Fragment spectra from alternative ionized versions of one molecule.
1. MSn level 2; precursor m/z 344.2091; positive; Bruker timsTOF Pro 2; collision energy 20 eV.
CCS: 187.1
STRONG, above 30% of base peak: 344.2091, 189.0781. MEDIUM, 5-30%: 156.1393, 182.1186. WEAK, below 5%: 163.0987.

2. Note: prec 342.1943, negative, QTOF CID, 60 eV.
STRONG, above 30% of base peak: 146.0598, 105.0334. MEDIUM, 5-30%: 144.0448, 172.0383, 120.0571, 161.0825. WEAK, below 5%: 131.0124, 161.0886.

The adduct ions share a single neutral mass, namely 343.2018 from 344.2091 as [M+H]+, 343.2016 from 342.1943 as [M-H]-.
Which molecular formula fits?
C18H25N5O2
Fragment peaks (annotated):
from the [M-H]- precursor, 161.0825 C8H9N4-, 105.0334 C7H5O-
Canonical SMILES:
Cc1nn(C)c2ncc(NC(=O)N3CCCC3C3CCOCC3)cc12
